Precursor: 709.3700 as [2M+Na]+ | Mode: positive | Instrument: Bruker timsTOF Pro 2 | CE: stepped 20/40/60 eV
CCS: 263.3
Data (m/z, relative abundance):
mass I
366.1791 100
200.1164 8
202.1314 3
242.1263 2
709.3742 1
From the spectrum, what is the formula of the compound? C19H25N3O3. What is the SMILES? COc1ccccc1OCC(=O)N1CCCCC1Cn1cc(C)cn1.
